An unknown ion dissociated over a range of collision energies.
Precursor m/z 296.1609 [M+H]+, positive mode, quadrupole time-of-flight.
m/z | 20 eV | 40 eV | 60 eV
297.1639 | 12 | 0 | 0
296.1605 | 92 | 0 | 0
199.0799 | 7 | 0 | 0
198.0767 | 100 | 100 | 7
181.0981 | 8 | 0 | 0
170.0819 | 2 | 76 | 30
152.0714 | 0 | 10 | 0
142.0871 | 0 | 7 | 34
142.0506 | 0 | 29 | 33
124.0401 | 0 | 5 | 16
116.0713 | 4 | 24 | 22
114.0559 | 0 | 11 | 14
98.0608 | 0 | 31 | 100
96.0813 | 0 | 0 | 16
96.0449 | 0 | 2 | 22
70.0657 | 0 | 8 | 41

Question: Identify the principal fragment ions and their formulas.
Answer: 170.0819 C8H12NO3+; 152.0714 C8H10NO2+; 142.0871 C7H12NO2+; 142.0506 C6H8NO3+; 124.0401 C6H6NO2+; 116.0713 C5H10NO2+; 114.0559 C5H8NO2+; 98.0608 C5H8NO+
Question: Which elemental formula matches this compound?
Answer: C14H21N3O4
Question: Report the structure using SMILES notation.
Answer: CC(C)(C)c1noc(CCC(=O)N2CCC(C(=O)O)C2)n1
